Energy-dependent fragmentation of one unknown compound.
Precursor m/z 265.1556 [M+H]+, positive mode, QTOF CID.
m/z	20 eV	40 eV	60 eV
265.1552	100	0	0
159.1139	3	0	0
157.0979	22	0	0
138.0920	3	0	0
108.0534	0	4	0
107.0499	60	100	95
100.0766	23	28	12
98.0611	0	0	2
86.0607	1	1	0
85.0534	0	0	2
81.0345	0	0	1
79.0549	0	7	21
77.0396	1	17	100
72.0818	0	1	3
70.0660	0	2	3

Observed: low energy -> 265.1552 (C14H21N2O3+) base peak; high energy -> 77.0396 (C6H5+) base peak.
formula	C14H20N2O3
smiles	CN1CCOC(C(=O)N(C)Cc2cccc(O)c2)C1
